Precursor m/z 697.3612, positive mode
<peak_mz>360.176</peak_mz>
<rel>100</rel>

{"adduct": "[2M+Na]+", "formula": "C16H26F3NO3", "instrument": "Bruker timsTOF Pro 2", "collision_energy": "20/40/60 eV combined", "ccs": "240.5"}
